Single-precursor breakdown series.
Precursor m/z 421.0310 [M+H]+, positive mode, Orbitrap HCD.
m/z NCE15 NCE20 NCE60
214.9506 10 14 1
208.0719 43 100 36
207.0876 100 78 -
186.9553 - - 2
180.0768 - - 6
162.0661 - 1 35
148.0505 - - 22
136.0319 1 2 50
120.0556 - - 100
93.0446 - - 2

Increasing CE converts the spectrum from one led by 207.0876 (C9H11N4O2+) to one led by 120.0556 (C6H6N3+).
Q: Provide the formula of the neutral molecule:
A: C17H14BrFN4O3
Q: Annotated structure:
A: Cc1oc(-c2cnn(C)c2)nc1C(=O)NC1COc2cc(F)c(Br)cc21
